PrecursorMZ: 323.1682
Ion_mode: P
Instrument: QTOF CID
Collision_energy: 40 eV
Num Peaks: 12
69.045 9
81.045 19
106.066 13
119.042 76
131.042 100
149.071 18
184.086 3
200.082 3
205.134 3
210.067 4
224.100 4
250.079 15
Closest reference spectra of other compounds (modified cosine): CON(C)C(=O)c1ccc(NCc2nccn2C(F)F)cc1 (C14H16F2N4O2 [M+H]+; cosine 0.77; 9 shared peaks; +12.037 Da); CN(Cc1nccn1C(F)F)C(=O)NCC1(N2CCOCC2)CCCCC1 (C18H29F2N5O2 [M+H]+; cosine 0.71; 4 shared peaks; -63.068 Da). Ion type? [M+H]+. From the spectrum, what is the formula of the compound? C16H20F2N4O. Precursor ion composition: C16H21F2N4O+. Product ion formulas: 131.042 C5H5F2N2+, 119.042 C4H5F2N2+, 81.045 C4H5N2+. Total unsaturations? 8. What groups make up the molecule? amide; aniline nitrogen; benzene ring; imidazole. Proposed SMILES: CC(C)(C)NC(=O)c1ccc(NCc2nccn2C(F)F)cc1.
